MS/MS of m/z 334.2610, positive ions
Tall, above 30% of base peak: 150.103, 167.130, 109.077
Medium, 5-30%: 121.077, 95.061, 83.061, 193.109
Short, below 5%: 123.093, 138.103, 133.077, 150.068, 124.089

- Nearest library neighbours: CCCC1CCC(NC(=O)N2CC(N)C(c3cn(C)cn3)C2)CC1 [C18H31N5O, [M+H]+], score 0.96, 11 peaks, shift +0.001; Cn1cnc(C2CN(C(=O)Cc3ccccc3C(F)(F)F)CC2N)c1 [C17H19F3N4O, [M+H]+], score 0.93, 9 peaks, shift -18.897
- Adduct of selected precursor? [M+H]+
- Write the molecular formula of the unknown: C18H31N5O
- Assigned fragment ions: 167.130 C8H15N4+, 150.103 C8H12N3+, 109.077 C6H9N2+
- Translate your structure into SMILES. CCC1(C)CCC(NC(=O)N2CC(N)C(c3cn(C)cn3)C2)CC1
- Compound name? rac-(3R,4S)-3-amino-N-(4-ethyl-4-methylcyclohexyl)-4-(1-methyl-1H-imidazol-4-yl)pyrrolidine-1-carboxamide
- MS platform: Bruker timsTOF Pro 2
- CE: 40 eV
- CCS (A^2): 191.3
